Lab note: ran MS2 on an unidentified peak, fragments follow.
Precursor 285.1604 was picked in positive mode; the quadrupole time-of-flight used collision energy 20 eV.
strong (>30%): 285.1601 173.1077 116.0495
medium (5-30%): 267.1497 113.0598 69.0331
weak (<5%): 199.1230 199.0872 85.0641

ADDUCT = [M+H]+
FORMULA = C17H20N2O2
SMILES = c1(C#N)ccc(CN(C(=O)C2CCOC2C)C2CC2)cc1
